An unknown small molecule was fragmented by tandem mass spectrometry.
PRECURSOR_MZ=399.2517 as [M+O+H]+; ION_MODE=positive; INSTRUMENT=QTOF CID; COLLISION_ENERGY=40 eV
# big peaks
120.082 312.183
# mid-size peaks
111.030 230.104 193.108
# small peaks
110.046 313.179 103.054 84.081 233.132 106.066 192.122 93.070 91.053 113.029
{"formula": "C21H30N6O", "groups": "tertiary amine, urea, benzene ring, pyrrolidine", "name": "3-(1-cyclohexyl-1H-1,2,4-triazol-3-yl)-1-[1-phenyl-2-(pyrrolidin-1-yl)ethyl]urea", "smiles": "O=C(Nc1ncn(C2CCCCC2)n1)NC(CN1CCCC1)c1ccccc1"}
